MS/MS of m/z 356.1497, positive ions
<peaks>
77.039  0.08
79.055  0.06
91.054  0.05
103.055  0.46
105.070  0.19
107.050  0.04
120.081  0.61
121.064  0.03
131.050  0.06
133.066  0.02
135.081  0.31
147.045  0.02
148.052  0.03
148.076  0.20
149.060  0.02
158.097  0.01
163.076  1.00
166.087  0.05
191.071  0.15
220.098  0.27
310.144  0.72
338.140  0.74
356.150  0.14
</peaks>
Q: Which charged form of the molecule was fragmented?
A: [M+H]+
Q: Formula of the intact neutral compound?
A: C20H21NO5
Q: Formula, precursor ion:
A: C20H22NO5+
Q: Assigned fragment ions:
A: 338.140 C20H20NO4+; 310.144 C19H20NO3+; 163.076 C10H11O2+
Q: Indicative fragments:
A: 77.039 = phenyl
Q: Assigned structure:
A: C(CNC(=O)C1COc2ccc(OC)cc2C1)(C(=O)O)c1ccccc1
Q: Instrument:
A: Bruker timsTOF Pro 2
Q: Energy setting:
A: stepped 20/40/60 eV
Q: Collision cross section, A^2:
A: 176.2
